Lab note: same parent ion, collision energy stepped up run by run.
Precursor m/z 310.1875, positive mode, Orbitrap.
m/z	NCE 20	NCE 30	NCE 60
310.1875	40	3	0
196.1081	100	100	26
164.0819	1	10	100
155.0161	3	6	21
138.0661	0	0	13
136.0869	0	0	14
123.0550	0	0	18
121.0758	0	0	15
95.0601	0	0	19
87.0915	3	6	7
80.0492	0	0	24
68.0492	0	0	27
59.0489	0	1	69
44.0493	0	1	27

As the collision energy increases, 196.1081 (C9H14N3O2+) gives way to 164.0819 (C8H10N3O+) as the dominant ion.
{"adduct": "[M+H]+", "formula": "C14H23N5O3", "smiles": "COCCn1nc(C)c(NC(=O)N2CCNC(=O)C2C)c1C", "name": "N-[1-(2-methoxyethyl)-3,5-dimethyl-1H-pyrazol-4-yl]-2-methyl-3-oxopiperazine-1-carboxamide"}
